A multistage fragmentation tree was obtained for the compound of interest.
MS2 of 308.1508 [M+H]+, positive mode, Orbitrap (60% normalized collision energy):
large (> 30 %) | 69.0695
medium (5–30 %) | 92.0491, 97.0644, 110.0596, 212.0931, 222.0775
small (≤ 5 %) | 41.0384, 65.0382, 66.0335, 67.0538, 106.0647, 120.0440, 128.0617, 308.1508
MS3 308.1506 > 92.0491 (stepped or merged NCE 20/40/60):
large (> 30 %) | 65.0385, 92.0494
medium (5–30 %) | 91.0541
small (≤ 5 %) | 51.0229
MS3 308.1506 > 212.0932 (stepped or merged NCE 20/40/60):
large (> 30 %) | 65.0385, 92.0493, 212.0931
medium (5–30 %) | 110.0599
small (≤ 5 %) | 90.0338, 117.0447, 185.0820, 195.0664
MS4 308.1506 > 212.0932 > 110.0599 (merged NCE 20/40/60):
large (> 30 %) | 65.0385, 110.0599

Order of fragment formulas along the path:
C17H18N5O+ -(C11H12N4O)-> C6H6N+
C17H18N5O+ -(C6H8O)-> C11H10N5+
Formula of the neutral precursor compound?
C17H17N5O
Elucidated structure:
C(=O)(Nc1cccc(-c2ccc3nncn3n2)c1)C1CCCC1
